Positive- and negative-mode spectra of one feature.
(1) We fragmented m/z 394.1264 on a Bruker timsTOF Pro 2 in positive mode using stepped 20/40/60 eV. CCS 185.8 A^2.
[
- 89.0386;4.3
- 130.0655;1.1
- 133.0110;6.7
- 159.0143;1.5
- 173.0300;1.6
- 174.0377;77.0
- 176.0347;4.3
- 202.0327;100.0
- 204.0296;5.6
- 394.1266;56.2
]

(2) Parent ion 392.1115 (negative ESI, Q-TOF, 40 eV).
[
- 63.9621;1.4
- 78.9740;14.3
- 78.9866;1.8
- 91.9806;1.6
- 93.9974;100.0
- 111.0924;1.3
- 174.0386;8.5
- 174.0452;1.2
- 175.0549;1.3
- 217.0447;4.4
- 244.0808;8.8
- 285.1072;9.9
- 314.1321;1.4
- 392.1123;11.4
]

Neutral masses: 393.1191 from 394.1264 as [M+H]+, 393.1188 from 392.1115 as [M-H]-.
Question: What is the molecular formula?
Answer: C18H23N3O3S2
Question: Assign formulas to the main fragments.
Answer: from the [M-H]- precursor, 285.1072 C16H17N2OS-; 244.0808 C14H14NOS-; 174.0386 C10H8NS-; 93.9974 CH4NO2S-; 78.9740 HNO2S-
Question: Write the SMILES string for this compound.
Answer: Cc1nc(-c2cccc(C(=O)N3CCC(CNS(C)(=O)=O)CC3)c2)cs1
